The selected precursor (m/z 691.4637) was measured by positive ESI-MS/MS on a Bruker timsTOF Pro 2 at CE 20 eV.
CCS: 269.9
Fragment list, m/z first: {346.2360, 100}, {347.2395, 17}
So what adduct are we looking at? [2M+H]+
MolecularFormula: C17H27N7O
Major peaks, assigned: 346.2360 C17H28N7O+
Index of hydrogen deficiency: 8
Assigned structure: CCC(CC)n1ncc(C(=O)N2CCC(c3nnc(N)[nH]3)CC2)c1C
